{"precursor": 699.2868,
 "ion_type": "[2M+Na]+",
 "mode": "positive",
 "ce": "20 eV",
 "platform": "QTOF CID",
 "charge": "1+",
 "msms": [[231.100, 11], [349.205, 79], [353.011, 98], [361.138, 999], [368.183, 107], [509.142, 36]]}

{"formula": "C17H18N6O2"}
